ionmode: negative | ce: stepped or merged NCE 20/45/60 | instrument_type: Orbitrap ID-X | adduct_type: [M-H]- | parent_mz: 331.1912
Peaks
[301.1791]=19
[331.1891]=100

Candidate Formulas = C20H28O4 (-0.9 ppm), C13H28N6O2S (-2.9 ppm), C17H29FO5 (-4.3 ppm), C21H24N4 (-4.9 ppm); 14 CHNOPSFCl formulas within 5 ppm
Formula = C20H28O4
Class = Diterpenoids
Np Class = Terpenoids; Diterpenoids
Groups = carboxylic acid, alcohol, furan
Smiles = CC1CCC2(CO)C(C(=O)O)=CCCC2C1(C)CCc1ccoc1
Name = Hautriwaic acid
Main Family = Asteraceae
